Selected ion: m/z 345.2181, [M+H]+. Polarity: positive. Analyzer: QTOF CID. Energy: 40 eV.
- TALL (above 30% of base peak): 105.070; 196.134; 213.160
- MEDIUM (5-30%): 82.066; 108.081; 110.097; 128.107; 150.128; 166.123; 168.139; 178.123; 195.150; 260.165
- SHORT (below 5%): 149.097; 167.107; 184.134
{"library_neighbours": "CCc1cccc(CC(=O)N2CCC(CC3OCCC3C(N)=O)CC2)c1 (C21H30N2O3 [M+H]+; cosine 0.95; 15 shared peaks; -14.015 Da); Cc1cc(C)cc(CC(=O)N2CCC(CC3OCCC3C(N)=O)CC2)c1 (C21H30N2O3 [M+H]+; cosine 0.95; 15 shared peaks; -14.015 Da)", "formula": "C20H28N2O3", "fragments": "213.160 C11H21N2O2+, 196.134 C11H18NO2+, 168.139 C10H18NO+, 110.097 C7H12N+, 105.070 C8H9+", "smiles": "Cc1cccc(CC(=O)N2CCC(CC3OCCC3C(N)=O)CC2)c1"}
